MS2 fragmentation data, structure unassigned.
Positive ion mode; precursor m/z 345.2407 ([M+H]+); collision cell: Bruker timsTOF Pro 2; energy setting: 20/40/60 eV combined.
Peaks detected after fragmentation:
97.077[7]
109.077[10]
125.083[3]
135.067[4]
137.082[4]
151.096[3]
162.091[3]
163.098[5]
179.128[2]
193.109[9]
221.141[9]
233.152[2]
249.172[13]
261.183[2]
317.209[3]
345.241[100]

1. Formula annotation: C18H28N6O
2. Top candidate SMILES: CCn1c(Cn2nc(C)cc2C)nnc1N1CC2(CCC2)OCC1C
